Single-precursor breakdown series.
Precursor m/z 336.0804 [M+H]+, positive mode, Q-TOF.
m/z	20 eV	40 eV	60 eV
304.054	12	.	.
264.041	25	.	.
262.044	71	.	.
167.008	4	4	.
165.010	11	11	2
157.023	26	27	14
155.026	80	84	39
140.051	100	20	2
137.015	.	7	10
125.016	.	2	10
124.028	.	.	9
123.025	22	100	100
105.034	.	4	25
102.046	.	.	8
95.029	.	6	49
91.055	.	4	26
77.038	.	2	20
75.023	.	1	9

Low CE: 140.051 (C7H7FNO+) most intense. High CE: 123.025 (C7H4FO+) most intense.
Annotate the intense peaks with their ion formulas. 304.054 C16H12ClFNO2+, 262.044 C14H10ClFNO+, 165.010 C9H6ClO+, 155.026 C8H8ClO+, 140.051 C7H7FNO+, 137.015 C8H6Cl+, 123.025 C7H4FO+, 105.034 C7H5O+
Suggest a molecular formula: C17H15ClFNO3
In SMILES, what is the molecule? COC(=O)CC(NC(=O)c1ccccc1F)c1ccccc1Cl
Molecule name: methyl 3-(2-chlorophenyl)-3-[(2-fluorophenyl)formamido]propanoate
